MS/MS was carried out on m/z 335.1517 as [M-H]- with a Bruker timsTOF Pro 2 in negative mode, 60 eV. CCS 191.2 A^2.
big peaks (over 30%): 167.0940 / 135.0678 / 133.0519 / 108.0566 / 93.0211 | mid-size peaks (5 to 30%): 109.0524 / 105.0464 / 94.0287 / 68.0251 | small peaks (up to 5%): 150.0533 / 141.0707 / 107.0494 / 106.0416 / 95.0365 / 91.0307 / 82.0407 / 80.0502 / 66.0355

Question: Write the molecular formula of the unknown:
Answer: C19H20N4O2
Question: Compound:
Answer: 1-[(2S,4R)-4-methoxy-2-(1H-1,2,4-triazol-5-yl)pyrrolidin-1-yl]-2-(naphthalen-1-yl)ethan-1-one
Question: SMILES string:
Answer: COC1CC(c2ncn[nH]2)N(C(=O)Cc2cccc3ccccc23)C1
